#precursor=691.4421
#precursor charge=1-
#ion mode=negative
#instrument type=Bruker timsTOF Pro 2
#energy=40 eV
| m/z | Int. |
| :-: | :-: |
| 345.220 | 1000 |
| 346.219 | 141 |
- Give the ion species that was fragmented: [2M-H]-
- Mass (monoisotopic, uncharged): 346.2256
- Write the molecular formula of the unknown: C20H30N2O3
